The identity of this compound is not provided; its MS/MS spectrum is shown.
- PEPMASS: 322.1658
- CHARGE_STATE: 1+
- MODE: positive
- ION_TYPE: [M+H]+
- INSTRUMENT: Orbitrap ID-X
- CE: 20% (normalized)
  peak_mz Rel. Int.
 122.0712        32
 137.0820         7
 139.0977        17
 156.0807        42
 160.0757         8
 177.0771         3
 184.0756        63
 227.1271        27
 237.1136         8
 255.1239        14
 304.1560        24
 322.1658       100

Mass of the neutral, [M+H]+ basis: 322.1658 - 1.0073 = 321.1585 Da
Neutral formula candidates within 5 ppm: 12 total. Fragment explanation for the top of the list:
C10H23N7O3S +0.7 ppm, 32%
C18H19N5O -1.4 ppm, 89%
C10H21ClFN9 -2.3 ppm, 76%
C15H20FN5O2 -4.9 ppm, 80%
Preferred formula C18H19N5O -- -1.4 ppm, RDBE 12, strongest fragment support.
Which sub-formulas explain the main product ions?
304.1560 C18H18N5+, loss of water (H2O)
255.1239 C14H15N4O+, loss of C4H5N
184.0756 C12H10NO+, loss of C6H10N4
160.0757 C10H10NO+, loss of C8H10N4
156.0807 C11H10N+, loss of C7H10N4O
139.0977 C6H11N4+, loss of C12H9NO
122.0712 C6H8N3+, loss of C12H12N2O
Fragment-to-structure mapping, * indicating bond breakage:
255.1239 *C(C(=O)NCCNc1ncccn1)c1ccccc1
184.0756 *C(=O)C(c1ccccc1)n1cccc1
160.0757 *CCNC(=O)C(*)c1ccccc1
156.0807 *C(c1ccccc1)n1cccc1
Formula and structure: C18H19N5O; O=C(NCCNc1ncccn1)C(c1ccccc1)n1cccc1
